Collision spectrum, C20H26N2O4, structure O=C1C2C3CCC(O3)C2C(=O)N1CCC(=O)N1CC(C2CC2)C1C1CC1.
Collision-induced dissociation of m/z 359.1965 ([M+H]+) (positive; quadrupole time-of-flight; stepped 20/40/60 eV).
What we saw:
MZ,rel. int.
222.077,1.00
180.066,0.15
359.198,0.14
194.082,0.06
79.055,0.06
93.070,0.06
138.128,0.05
Collision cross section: 187.1
